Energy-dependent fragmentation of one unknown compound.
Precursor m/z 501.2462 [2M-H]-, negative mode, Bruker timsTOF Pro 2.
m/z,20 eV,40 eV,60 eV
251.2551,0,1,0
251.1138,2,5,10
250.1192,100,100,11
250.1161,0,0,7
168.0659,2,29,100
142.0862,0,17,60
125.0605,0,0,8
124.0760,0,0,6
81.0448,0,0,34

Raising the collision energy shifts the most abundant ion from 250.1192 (C12H16N3O3-) to 168.0659 (C8H10NO3-).
Q: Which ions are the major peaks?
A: 250.1192 C12H16N3O3-, 168.0659 C8H10NO3-, 142.0862 C7H12NO2-, 81.0448 C4H5N2-
Q: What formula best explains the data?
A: C12H17N3O3
Q: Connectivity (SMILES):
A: C1(C(=O)O)CCC(NC(=O)c2cn[nH]c2C)CC1
